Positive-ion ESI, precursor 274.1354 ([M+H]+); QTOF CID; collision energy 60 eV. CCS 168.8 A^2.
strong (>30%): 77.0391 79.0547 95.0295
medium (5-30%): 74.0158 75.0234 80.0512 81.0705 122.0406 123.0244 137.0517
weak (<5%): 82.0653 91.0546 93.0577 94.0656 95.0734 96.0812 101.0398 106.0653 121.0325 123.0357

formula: C15H16FN3O
smiles: Fc1cccc(-c2nnc(C3CC34CCNCC4)o2)c1
